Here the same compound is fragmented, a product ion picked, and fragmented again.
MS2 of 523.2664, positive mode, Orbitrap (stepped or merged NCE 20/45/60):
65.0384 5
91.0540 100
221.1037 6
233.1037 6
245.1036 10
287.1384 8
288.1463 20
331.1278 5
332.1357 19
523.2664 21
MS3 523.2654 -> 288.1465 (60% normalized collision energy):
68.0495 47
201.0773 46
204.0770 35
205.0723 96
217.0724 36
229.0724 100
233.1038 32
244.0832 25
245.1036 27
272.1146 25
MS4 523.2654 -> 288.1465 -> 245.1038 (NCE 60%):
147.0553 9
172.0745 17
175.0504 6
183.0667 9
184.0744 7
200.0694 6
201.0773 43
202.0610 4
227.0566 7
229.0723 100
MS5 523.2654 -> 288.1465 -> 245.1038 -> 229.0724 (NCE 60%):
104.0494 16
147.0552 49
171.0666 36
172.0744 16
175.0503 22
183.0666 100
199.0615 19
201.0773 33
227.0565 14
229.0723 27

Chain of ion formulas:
C27H35N6O5+ -(C13H17NO3)-> C14H18N5O2+ -(C2H5N)-> C12H13N4O2+ -(CH4)-> C11H9N4O2+
adduct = [M+H]+
formula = C27H34N6O5
smiles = COc1cc2nc(N3CCN(C(=O)OCc4ccccc4)C(C(=O)NC(C)(C)C)C3)nc(N)c2cc1OC
